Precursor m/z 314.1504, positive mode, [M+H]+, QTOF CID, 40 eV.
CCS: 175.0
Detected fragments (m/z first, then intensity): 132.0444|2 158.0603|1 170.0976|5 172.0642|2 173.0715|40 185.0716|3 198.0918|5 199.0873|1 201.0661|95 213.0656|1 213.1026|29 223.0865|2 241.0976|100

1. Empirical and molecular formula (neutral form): C17H19N3O3
2. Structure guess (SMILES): O=C(CCc1nc2ccccc2c(=O)n1C1CC1)N1CC(O)C1
